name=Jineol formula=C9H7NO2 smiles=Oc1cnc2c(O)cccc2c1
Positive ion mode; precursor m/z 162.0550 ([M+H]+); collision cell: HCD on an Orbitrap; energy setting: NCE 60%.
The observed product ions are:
mz <- c(63.0227, 77.0382, 79.0539, 89.0382, 95.0488, 105.0333, 105.0571, 106.0649, 107.0488, 116.0492, 117.0331, 117.0570, 133.0520, 134.0598, 144.0442, 162.0549)
intensity <- c(3, 7, 37, 100, 9, 5, 3, 30, 29, 57, 2, 6, 22, 48, 81, 64)
annotation <- c(NA, "C6H5+", NA, NA, NA, NA, NA, NA, NA, "C8H6N+", NA, "C8H7N+", "C8H7NO+", "C8H8NO+", "C9H6NO+", "C9H8NO2+")
